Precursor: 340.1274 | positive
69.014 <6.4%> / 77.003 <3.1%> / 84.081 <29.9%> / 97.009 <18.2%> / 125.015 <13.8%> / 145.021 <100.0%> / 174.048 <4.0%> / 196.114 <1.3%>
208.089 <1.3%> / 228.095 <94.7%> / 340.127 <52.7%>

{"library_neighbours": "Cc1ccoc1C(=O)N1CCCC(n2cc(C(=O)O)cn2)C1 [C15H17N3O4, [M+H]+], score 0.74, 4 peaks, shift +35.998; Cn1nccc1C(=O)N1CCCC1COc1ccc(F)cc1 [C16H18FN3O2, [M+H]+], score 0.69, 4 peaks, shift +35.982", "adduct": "[M+H]+", "neutral_mass": "339.1195", "formula": "C16H16F3N3O2", "precursor_ion": "C16H17F3N3O2+", "fragments": "228.095 C10H12F2N3O+; 174.048 C6H6F2N3O+; 145.021 C5H3F2N2O+; 125.015 C5H2FN2O+; 84.081 C5H10N+", "smiles": "O=C(c1cc(C(F)F)[nH]n1)N1CCCC1COc1ccc(F)cc1", "instrument": "Bruker timsTOF Pro 2", "collision_energy": "stepped 20/40/60 eV", "ccs": "178.5"}
